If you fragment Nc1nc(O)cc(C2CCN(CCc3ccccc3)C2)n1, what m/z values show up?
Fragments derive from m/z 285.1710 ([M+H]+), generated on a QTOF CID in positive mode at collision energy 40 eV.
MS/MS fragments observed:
tall | 152.0826 [C7H10N3O+],105.0707 [C8H9+]
medium | 285.1713 [C16H21N4O+],283.1557,226.1228,224.1067,198.1288,193.1093 [C9H13N4O+],138.0667 [C6H8N3O+],110.0609,109.0766 [C6H9N2+],103.0546 [C8H7+],79.0549 [C6H7+],77.0388 [C6H5+]
short | 150.0667 [C7H8N3O+],112.0511 [C4H6N3O+]
Ion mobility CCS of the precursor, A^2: 162.5
